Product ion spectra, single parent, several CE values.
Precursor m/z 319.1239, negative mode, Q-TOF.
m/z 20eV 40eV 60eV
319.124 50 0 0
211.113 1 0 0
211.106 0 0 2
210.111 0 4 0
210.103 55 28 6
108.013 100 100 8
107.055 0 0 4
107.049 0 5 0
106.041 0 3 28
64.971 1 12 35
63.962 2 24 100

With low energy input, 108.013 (C2H6NO2S-) is the prominent product ion; with high energy input, 63.962 (O2S-) is.
Adduct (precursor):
[M-H]-
Major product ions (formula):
210.103 C13H12N3-, 108.013 C2H6NO2S-, 106.041 C5H4N3-, 64.971 HO2S-, 63.962 O2S-
From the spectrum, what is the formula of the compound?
C15H20N4O2S
Known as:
N,N-dimethyl-1-(4-{[(5-methylpyrimidin-4-yl)amino]methyl}phenyl)methanesulfonamide
Structure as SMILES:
Cc1cncnc1NCc1ccc(CS(=O)(=O)N(C)C)cc1
